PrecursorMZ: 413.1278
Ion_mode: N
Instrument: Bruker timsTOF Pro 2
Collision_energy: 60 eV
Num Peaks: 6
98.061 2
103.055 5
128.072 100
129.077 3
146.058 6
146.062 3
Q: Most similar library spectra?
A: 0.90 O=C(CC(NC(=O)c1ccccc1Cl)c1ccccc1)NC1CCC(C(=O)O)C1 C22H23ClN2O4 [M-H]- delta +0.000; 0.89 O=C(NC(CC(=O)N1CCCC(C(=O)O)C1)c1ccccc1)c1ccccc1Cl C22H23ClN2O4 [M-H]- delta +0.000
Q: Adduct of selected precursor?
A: [M-H]-
Q: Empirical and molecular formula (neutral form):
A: C22H23ClN2O4
Q: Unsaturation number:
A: 12
Q: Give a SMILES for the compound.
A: CC1(C(=O)O)CCN(C(=O)CC(NC(=O)c2ccccc2Cl)c2ccccc2)C1
